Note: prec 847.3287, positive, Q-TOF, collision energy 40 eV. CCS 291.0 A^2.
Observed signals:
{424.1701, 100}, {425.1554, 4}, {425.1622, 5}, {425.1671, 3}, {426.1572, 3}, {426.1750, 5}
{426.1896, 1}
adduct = [2M+H]+
formula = C23H25N3O3S
